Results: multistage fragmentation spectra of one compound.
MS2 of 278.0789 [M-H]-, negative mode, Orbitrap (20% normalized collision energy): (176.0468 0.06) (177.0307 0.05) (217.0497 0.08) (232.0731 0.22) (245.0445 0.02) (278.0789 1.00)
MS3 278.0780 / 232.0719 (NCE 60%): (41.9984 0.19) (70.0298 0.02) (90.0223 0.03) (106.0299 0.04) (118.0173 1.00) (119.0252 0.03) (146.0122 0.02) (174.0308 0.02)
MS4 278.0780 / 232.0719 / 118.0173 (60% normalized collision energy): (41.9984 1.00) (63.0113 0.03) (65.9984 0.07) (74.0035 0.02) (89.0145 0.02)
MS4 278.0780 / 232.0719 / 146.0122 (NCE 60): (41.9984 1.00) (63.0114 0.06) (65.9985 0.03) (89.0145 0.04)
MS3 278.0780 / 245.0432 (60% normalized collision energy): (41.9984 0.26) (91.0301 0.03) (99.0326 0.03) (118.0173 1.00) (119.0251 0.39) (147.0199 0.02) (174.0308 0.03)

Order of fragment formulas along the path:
C12H12N3O5-, minus CH2O2 gives C11H10N3O3-, minus C5H8NO2 gives C6H2N2O-
C12H12N3O5-, minus CH2O2 gives C11H10N3O3-, minus C4H8NO gives C7H2N2O2-
C12H12N3O5-, minus CH5O gives C11H7N3O4-
What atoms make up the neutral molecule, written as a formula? C12H13N3O5
Canonical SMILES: o1nc(C)c2cc(C(=O)NCC(C)(O)C(=O)O)cnc12
